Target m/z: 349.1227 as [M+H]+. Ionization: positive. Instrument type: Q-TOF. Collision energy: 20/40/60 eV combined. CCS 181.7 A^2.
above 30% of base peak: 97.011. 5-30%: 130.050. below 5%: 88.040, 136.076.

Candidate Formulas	C17H20N2O4S (+3.0 ppm), C20H16F4O (+4.9 ppm), C14H24N2O4S2 (-6.7 ppm), C17H23ClF2OS (+8.1 ppm), C22H20O2S (-8.6 ppm); 95 CHNOPSFCl formulas within 10 ppm
Formula	C17H20N2O4S
Smiles	COC(=O)NCCC(=O)N(Cc1cccs1)c1ccc(OC)cc1
Name	methyl N-{2-[(4-methoxyphenyl)[(thiophen-2-yl)methyl]carbamoyl]ethyl}carbamate
